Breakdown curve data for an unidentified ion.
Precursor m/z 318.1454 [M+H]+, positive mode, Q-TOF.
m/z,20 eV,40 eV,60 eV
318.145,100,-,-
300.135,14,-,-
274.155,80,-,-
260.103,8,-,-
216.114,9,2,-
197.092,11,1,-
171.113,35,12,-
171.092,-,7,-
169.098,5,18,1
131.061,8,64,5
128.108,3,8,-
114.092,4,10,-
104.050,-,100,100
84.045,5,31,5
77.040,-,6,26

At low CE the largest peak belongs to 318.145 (C16H20N3O4+); by high CE, 104.050 (C7H6N+) is largest.
{"fragments": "300.135 C16H18N3O3+; 274.155 C15H20N3O2+; 131.061 C8H7N2+; 114.092 C6H12NO+; 104.050 C7H6N+; 84.045 C4H6NO+; 77.040 C6H5+", "formula": "C16H19N3O4", "smiles": "CC1CN(C(=O)Cn2nc(-c3ccccc3)oc2=O)C(C)CO1"}
